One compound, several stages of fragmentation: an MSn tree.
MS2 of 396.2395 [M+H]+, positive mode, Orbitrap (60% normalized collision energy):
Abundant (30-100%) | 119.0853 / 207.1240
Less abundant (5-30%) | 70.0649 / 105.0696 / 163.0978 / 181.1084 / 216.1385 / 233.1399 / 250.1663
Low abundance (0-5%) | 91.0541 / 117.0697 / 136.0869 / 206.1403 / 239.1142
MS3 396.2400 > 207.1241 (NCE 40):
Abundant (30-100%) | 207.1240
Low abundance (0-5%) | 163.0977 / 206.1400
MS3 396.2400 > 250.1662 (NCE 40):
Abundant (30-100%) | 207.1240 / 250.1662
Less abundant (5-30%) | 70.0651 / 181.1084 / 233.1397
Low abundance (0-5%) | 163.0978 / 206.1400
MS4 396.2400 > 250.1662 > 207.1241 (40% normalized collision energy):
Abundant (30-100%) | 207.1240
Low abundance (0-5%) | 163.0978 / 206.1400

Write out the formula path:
C22H30N5O2+ -(C12H15NO)-> C10H15N4O+
C22H30N5O2+ -(C10H10O)-> C12H20N5O+ -(C2H5N)-> C10H15N4O+
1. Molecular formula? C22H29N5O2
2. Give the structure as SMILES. CCc1cccc(CC(=O)N2CCN(c3cc(N4CCOCC4)ncn3)CC2)c1
